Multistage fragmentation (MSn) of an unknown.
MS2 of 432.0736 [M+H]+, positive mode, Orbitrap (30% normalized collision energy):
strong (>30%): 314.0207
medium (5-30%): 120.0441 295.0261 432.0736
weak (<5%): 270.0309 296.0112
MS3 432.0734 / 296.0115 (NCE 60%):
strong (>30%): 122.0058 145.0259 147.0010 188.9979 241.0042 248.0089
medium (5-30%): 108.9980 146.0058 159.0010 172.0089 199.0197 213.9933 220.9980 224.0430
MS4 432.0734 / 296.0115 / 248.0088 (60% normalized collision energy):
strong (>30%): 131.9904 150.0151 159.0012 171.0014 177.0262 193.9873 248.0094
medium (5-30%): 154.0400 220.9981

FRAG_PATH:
C19H13F3N5O2S+, minus C7H8N2O gives C12H5F3N3OS+, minus CHFO gives C11H4F2N3S+
Formula	C19H12F3N5O2S
Smiles	O=C(NN=Cc1cccc(O)c1)c1cc2nc(-c3cccs3)cc(C(F)(F)F)n2n1
